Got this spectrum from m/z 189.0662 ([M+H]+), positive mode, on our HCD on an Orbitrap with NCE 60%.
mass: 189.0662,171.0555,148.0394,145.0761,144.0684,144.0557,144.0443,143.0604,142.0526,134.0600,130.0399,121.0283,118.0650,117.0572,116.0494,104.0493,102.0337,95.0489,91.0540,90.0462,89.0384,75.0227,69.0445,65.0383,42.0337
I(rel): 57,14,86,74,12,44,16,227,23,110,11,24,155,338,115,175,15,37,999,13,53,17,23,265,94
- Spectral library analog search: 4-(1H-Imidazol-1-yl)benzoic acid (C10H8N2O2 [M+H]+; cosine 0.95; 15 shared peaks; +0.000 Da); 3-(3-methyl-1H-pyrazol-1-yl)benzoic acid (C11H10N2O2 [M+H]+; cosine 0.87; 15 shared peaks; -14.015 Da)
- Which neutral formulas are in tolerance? C10H8N2O2 (+1.8 ppm), C5H11F3N2S (-3.1 ppm), C7H9FN2O3 (-4.2 ppm)
- Provide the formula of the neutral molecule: C10H8N2O2
- Structure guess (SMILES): O=C(O)c1cccc(-n2ccnc2)c1
- Which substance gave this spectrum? 3-(1H-imidazol-1-yl)benzoic acid
